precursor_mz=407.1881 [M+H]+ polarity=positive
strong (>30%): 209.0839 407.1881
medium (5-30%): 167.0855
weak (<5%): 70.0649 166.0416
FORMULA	C25H27ClN2O
RDBE	13
CLASS	Diphenylmethanes
SMILES	OC(CN1CCN(c2cccc(Cl)c2)CC1)C(c1ccccc1)c1ccccc1
INSTRUMENT	Orbitrap ID-X
COLLISION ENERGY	NCE 20
